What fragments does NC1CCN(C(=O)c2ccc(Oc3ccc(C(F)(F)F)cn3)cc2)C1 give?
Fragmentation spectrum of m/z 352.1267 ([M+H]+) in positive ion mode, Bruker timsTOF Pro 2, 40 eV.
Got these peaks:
238.0482(49) = C12H7F3NO+
266.0430(100) = C13H7F3NO2+
